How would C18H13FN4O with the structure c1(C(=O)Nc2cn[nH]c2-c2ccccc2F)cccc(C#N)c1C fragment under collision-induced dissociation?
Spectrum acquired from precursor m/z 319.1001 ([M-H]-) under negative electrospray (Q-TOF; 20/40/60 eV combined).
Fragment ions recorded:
质荷比	相对强度	归属
116.050	112	C8H6N-
141.045	29	C9H5N2-
156.056	72	C9H6N3-
183.044	83	C10H5N3O-
202.042	75	C10H5FN3O-
281.083	61	C18H9N4-
299.095	1000	C18H11N4O-
319.100	311	C18H12FN4O-
